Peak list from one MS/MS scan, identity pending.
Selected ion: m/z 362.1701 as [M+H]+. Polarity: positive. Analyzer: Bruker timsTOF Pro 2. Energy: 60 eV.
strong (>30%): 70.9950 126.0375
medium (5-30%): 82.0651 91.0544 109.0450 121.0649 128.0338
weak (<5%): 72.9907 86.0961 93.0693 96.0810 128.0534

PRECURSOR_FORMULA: C19H25FN3OS+
Fragmentation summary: 126.0375 C6H8NS+; 109.0450 C7H6F+; 91.0544 C7H7+; 86.0961 C5H12N+; 82.0651 C5H8N+
m/z 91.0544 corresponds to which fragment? C7H7+
Identify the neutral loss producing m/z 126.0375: C13H17FN2O
Provide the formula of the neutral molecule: C19H24FN3OS
Sum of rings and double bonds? 9
What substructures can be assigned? amide; tertiary amine; benzene ring; piperidine; thiazole; aryl fluoride
Which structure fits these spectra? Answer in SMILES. c1sc(CC)nc1CN1CCC(C(=O)NCc2ccc(F)cc2)CC1
Proposed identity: 1-[(2-ethyl-1,3-thiazol-4-yl)methyl]-N-[(4-fluorophenyl)methyl]piperidine-4-carboxamide
